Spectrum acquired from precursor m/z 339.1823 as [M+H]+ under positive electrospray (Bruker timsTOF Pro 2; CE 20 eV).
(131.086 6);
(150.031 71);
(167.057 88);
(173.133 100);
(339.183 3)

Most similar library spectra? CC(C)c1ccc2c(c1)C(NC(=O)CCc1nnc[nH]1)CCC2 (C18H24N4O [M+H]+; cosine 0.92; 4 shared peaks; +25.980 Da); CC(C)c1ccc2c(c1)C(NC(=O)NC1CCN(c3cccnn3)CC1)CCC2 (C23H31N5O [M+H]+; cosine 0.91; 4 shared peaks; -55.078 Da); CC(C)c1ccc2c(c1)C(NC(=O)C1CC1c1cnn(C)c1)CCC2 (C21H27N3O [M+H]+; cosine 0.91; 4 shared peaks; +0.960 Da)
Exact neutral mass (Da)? 338.1743
Which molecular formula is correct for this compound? C19H22N4O2
Which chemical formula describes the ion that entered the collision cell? C19H23N4O2+
Rings/DBs: 11
Canonical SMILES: CC(C)c1ccc2c(c1)C(NC(=O)c1nccnc1C(N)=O)CCC2
